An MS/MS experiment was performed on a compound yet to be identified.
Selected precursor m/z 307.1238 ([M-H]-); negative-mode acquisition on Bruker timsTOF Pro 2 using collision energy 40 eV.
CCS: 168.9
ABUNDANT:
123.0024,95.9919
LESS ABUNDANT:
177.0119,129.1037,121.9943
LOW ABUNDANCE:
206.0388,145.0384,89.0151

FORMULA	C14H20N4O2S
SMILES	CC(C)CN(CCC(=O)Nc1sccc1C#N)CC(N)=O
